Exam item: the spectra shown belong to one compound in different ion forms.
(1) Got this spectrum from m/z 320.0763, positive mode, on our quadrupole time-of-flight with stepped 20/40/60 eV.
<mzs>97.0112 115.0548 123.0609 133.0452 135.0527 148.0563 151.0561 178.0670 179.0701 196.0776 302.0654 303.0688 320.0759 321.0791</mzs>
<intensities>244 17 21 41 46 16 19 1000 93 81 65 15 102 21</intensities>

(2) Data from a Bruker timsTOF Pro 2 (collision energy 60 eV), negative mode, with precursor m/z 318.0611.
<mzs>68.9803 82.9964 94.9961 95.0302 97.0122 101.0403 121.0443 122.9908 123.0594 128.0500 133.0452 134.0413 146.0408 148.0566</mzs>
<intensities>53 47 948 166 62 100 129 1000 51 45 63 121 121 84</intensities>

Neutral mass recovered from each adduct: 319.0690 from 320.0763 as [M+H]+, 319.0684 from 318.0611 as [M-H]-.
FORMULA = C16H14FNO3S
FRAGMENTS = from the [M+H]+ precursor, 302.0654 C16H13FNO2S+; 196.0776 C10H11FNO2+; 178.0670 C10H9FNO+; 133.0452 C9H6F+
SMILES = C1c2c(C(=O)O)ccc(F)c2CCN1C(=O)Cc1ccsc1
NAME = 5-fluoro-2-[2-(thiophen-3-yl)acetyl]-1,2,3,4-tetrahydroisoquinoline-8-carboxylic acid
